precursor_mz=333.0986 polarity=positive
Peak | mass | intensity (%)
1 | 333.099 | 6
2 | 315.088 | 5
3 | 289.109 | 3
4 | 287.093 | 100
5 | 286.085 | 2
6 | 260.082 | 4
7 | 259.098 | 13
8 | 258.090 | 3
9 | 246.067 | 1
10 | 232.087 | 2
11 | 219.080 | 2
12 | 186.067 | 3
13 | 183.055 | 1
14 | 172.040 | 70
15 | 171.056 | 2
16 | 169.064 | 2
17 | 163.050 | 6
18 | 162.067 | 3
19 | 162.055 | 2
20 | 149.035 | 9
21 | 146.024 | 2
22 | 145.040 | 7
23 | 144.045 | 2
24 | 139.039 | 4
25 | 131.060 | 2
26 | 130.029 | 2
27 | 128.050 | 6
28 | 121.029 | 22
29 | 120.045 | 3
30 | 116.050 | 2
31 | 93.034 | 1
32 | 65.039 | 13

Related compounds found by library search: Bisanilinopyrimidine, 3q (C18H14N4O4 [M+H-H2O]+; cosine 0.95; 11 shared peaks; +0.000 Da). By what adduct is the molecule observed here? [M+H-H2O]+. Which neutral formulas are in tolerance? C18H14N4O4 (+1.1 ppm), C13H17F3N4O2S (-1.6 ppm), C14H21F2N2O2PS (-3.0 ppm), C14H22O8S (-4.7 ppm), C13H14F4N4O3 (+4.8 ppm); 52 CHNOPSFCl formulas within 5 ppm. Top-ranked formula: C18H14N4O4. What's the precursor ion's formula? C18H13N4O3+. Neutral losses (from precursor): H2O (water) to 315.088; CH2O2 (formic acid (or H2O + CO)) to 287.093. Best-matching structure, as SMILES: c1cc(Nc2ccnc(Nc3ccccc3C(=O)O)n2)cc(C(=O)O)c1. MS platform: Orbitrap ID-X. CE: NCE 60.
